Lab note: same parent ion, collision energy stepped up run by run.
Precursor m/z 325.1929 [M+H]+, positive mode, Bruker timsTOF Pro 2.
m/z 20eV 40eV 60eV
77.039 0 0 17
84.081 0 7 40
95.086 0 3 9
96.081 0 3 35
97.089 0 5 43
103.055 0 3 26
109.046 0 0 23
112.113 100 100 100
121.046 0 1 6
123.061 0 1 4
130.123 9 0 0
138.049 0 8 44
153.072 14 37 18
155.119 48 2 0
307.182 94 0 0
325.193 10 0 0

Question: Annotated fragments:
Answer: 307.182 C17H24FN2O2+, 155.119 C8H15N2O+, 153.072 C9H10FO+, 138.049 C8H7FO+, 112.113 C7H14N+, 109.046 C7H6F+, 97.089 C6H11N+, 96.081 C6H10N+
Question: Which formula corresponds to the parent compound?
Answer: C17H25FN2O3
Question: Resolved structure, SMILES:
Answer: COc1cc(C(C)NC(=O)N2CCCC2C(C)(C)O)ccc1F
